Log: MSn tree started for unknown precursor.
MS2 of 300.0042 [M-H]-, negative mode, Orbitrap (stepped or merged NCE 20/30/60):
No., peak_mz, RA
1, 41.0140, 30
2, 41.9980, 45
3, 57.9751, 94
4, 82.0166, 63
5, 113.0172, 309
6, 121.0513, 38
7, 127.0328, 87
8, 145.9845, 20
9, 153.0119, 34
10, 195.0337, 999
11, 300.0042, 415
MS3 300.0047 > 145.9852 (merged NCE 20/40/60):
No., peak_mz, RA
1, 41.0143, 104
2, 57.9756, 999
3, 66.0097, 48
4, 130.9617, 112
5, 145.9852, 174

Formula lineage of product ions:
C9H10N5OS3- -(C6H6N2OS)-> C3H4N3S2-
formula	C9H11N5OS3
smiles	CSc1nnc(NC(=O)CSc2nccn2C)s1
